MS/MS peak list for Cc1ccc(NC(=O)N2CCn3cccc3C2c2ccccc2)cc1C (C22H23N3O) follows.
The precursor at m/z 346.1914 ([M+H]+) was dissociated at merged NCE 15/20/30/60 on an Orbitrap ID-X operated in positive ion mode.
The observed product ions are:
44.049 10
67.054 7
80.049 3
91.054 15
94.065 37
96.044 3
105.069 6
120.080 5
132.080 4
156.080 3
182.096 6
191.118 26
199.123 100
225.102 8
279.149 5
346.190 31
